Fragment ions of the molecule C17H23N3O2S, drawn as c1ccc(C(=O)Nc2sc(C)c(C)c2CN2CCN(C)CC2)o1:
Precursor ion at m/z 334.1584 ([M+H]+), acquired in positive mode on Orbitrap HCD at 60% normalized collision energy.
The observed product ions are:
MZ	rel_int
58.0648	0.05
95.0124	1.00
101.1069	0.56
111.0259	0.03
138.0368	0.15
166.0318	0.86
188.0525	0.09
206.0633	0.07
